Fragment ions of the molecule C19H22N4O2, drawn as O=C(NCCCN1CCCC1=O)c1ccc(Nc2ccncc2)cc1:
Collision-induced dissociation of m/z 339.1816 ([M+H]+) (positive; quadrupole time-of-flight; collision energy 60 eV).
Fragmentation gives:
79.0419 5 <C5H5N+> | 106.0658 3 <C7H8N+> | 115.0547 34 | 116.0497 3 <C8H6N+> |
140.0499 3 <C10H6N+> | 141.0576 5 <C10H7N+> | 142.0656 21 <C10H8N+> | 167.0611 4 <C11H7N2+> |
168.0692 72 <C11H8N2+> | 169.0768 100 <C11H9N2+> | 170.0845 77 <C11H10N2+> | 184.1008 17 <C12H12N2+> |
196.0877 6 <C12H10N3+> | 197.0721 53 <C12H9N2O+> | 197.1080 5 <C13H13N2+> | 214.0988 10 <C12H12N3O+> |
240.1143 3 <C14H14N3O+> | 252.1142 2 <C15H14N3O+> | 254.1300 4 <C15H16N3O+>
Ion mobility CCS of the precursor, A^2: 196.5
